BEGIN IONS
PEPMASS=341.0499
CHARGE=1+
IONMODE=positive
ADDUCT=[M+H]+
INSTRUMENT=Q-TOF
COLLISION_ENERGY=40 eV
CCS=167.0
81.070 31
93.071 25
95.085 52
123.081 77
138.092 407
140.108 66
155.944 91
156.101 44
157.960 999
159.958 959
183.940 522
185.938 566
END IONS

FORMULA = C14H17BrN2O3
SMILES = O=C(O)CCC1CCCCN1C(=O)c1ccncc1Br
